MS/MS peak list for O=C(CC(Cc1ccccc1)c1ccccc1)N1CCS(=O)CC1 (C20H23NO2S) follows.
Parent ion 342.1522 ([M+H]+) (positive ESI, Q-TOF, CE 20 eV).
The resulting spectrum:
mz,intensity,formula
102.0377,3,C4H8NS+
120.0487,100,C4H10NOS+
145.0654,3,C10H9O+
181.1019,17,C14H13+
223.1125,42,C16H15O+
342.1533,28,C20H24NO2S+
